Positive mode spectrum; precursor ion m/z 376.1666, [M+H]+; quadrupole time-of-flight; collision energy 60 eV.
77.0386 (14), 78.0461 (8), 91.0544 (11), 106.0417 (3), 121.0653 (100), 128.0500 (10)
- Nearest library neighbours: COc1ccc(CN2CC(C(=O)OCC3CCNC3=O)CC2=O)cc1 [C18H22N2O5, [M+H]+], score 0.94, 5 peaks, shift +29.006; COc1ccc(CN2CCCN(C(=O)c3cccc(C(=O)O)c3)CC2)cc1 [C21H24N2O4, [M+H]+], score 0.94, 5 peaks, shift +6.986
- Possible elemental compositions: C21H26ClNO3 (-2.1 ppm), C22H21N3O3 (+2.8 ppm), C15H32ClFNO2PS (+7.8 ppm); 84 CHNOPSFCl formulas within 10 ppm
- Which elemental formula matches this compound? C22H21N3O3
- Major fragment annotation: 121.0653 C8H9O+; 91.0544 C7H7+; 77.0386 C6H5+
- Please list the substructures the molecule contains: amide, lactam, methoxy, benzene ring, pyridine
- Which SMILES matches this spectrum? COc1ccc(CN2CCC(NC(=O)c3nccc4ccccc34)C2=O)cc1
